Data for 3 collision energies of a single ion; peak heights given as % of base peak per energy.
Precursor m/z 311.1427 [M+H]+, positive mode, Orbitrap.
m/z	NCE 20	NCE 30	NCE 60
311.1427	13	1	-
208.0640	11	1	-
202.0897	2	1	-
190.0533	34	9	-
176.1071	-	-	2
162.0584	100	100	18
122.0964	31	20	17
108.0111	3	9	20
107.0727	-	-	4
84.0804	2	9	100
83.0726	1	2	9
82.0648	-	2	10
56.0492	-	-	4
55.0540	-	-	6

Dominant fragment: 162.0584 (C6H12NO2S+) at low energy, 84.0804 (C5H10N+) at high energy.
Which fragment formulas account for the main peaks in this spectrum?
190.0533 C7H12NO3S+; 162.0584 C6H12NO2S+; 122.0964 C8H12N+; 108.0111 C2H6NO2S+; 84.0804 C5H10N+; 82.0648 C5H8N+
Predicted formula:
C15H22N2O3S
Q: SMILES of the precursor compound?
Cc1cc(C)cc(NC(=O)C2CCN(S(C)(=O)=O)CC2)c1
